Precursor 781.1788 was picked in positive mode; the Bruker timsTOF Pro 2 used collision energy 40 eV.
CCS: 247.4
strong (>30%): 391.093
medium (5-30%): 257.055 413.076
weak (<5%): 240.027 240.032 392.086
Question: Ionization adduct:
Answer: [2M+H]+
Question: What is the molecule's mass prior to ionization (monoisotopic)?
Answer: 390.0861
Question: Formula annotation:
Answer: C16H17F3N2O4S
Question: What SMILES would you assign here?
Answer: CC(C)(CS(C)(=O)=O)NC(=O)c1cc2ccc(C(F)(F)F)cc2[nH]c1=O
